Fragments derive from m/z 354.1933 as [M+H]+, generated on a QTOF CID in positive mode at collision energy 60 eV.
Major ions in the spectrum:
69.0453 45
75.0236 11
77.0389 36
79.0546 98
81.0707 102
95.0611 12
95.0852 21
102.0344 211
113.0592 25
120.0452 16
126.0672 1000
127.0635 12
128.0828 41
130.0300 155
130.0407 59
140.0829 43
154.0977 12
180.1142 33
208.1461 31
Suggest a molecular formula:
C19H23N5O2
Proposed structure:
Cn1nc(CC2CCCCC2NC(=O)c2cccc(C#N)c2)n(C)c1=O
